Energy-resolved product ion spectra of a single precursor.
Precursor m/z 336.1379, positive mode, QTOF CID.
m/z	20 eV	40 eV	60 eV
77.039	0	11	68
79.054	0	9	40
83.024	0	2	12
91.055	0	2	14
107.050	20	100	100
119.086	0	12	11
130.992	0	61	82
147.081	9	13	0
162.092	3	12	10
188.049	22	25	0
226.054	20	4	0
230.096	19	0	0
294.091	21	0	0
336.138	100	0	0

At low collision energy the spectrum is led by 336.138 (C16H22N3O3S+); at high energy, 107.050 (C7H7O+) takes over.
adduct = [M+H]+
fragments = 294.091 C13H16N3O3S+, 230.096 C9H16N3O2S+, 226.054 C10H12NO3S+, 162.092 C10H12NO+, 147.081 C10H11O+, 130.992 C3H3N2O2S+, 119.086 C9H11+, 107.050 C7H7O+
formula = C16H21N3O3S
smiles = CC1CN(S(=O)(=O)c2cnn(C(C)C)c2)Cc2ccccc2O1
